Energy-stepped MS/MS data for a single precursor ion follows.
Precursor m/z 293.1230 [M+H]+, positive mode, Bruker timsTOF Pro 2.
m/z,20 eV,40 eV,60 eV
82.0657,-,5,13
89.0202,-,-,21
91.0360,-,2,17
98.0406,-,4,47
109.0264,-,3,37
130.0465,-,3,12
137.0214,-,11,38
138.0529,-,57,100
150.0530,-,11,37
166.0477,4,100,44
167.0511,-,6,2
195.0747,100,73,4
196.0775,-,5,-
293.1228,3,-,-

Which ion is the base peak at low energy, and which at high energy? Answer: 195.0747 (C7H10F3N2O+) and 138.0529 (C5H7F3N+), respectively.
Candidate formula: C11H15F3N4O2. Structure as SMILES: CCc1nc(CN2CC(C(N)=O)C(C(F)(F)F)C2)no1.
